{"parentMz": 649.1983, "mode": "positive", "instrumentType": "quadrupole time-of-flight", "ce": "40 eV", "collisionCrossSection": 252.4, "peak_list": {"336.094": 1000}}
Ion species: [2M+Na]+
Molecular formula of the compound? C14H14F3N3O2
